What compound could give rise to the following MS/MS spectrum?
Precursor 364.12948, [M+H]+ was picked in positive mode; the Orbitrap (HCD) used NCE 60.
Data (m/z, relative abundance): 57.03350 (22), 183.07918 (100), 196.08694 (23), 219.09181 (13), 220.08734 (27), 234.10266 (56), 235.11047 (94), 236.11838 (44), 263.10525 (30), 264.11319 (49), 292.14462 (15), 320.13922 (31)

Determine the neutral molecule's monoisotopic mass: 363.1219
Give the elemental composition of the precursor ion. C20H18N3O4+
Which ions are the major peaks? 264.11319 C16H14N3O+, 236.11838 C15H14N3+, 234.10266 C15H12N3+
m/z 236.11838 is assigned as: C15H14N3+
Loss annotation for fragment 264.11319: C4H4O3
Identify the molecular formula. C20H17N3O4
Sum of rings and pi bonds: 14
Chemical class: Alkaloids and derivatives / Camptothecins
Substructure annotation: lactone, alcohol, aniline nitrogen, benzene ring, pyridine
Give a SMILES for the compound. CCC1(O)C(=O)OCc2c1cc1n(c2=O)Cc2cc3c(N)cccc3nc2-1
What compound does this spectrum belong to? 9-Aminocamptothecin
